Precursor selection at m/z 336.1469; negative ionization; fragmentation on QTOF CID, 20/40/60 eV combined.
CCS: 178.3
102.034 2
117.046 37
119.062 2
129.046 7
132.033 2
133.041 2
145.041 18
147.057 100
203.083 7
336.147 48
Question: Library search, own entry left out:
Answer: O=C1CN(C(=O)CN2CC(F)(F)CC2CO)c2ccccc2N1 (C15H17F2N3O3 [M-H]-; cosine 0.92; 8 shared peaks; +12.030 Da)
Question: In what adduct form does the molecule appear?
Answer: [M-H]-
Question: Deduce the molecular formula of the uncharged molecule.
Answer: C18H19N5O2
Question: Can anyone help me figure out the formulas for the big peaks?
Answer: 203.083 C11H11N2O2-, 147.057 C8H7N2O-, 145.041 C8H5N2O-, 129.046 C8H5N2-, 117.046 C7H5N2-
Question: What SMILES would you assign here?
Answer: CC(C(=O)N1CC(=O)Nc2ccccc21)N1CCc2cncnc2C1
Question: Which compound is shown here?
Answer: 4-(2-{5H,6H,7H,8H-pyrido[3,4-d]pyrimidin-7-yl}propanoyl)-1,2,3,4-tetrahydroquinoxalin-2-one
